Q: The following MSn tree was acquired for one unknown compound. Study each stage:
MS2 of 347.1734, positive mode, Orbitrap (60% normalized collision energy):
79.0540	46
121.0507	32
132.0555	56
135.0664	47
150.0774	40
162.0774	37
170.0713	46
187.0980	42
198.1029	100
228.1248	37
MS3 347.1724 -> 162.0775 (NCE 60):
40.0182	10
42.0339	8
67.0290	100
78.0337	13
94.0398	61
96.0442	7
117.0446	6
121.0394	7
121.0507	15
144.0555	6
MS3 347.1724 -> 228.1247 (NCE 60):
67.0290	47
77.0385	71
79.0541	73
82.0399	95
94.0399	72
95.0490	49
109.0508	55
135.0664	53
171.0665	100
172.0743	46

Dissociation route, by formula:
C18H19N8+ -(C11H11N3)-> C7H8N5+
C18H19N8+ -(C6H5N3)-> C12H14N5+
Question: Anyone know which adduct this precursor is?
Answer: [M+H]+
Question: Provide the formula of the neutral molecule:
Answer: C18H18N8
Question: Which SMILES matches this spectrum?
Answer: Cc1nnc2c(N3CCC4CN(c5ccc(C#N)cn5)CC43)nccn12
